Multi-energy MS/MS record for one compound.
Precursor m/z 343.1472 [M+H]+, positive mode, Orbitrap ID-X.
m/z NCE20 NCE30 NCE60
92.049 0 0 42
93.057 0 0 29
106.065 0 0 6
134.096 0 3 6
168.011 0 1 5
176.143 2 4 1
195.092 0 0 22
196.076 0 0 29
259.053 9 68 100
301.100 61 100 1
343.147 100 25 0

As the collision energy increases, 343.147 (C19H23N2O2S+) gives way to 259.053 (C13H11N2O2S+) as the dominant ion.
Fragments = 301.100 C16H17N2O2S+; 259.053 C13H11N2O2S+
Formula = C19H22N2O2S
Smiles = CC(C)c1cccc(C(C)C)c1NC1=NS(=O)(=O)c2ccccc21
